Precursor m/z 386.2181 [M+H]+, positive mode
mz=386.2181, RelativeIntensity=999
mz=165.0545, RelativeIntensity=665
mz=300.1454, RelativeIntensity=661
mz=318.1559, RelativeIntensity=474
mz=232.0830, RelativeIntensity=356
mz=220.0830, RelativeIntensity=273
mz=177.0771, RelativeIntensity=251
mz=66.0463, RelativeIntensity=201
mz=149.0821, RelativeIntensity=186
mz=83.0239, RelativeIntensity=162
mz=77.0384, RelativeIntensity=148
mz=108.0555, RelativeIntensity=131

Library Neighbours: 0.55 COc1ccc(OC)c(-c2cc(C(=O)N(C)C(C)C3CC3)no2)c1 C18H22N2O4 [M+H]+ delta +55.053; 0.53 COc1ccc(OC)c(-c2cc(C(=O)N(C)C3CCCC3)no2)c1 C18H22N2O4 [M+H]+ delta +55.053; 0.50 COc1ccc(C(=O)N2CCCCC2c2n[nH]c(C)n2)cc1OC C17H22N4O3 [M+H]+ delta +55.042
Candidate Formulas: C15H28ClN9O (+0.8 ppm), C20H27N5O3 (-1.5 ppm), C19H35Cl2F2N (-1.7 ppm), C15H30F3N5OS (-3.9 ppm), C18H26F3N5O (+4.9 ppm); 26 CHNOPSFCl formulas within 5 ppm
Formula: C20H27N5O3
Fragments: 318.1559 C15H20N5O3+, 300.1454 C15H18N5O2+, 232.0830 C10H10N5O2+
Smiles: Cc1cn2c3c(=O)n(CC(=O)C(C)(C)C)c(=O)n(C)c3nc2n1C1CCCC1
Instrument: Orbitrap ID-X, MSn scans merged into one pseudo-MS2
Collision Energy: stepped or merged NCE 20/40/45/60
